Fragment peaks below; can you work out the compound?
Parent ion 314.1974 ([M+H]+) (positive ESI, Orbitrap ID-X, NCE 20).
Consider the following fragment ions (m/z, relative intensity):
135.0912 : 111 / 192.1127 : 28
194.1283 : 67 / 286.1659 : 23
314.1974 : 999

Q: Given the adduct [M+H]+, what is the neutral mass? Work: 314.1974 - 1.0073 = 313.1901 Da.
Within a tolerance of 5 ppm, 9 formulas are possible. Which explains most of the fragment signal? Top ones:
C17H23N5O -0.4 ppm, 100%
C9H25ClFN9 -1.4 ppm, 52%
C14H24FN5O2 -4.1 ppm, 100%
Result: C17H23N5O (-0.4 ppm, RDBE 9). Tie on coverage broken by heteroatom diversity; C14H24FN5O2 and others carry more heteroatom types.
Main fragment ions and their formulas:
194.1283 C10H16N3O+, loss of C7H8N2
135.0912 C8H11N2+, loss of C9H13N3O
Formula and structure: C17H23N5O; C1CCN(c2ccccn2)CCN1c1cc(OCC)nc(C)n1
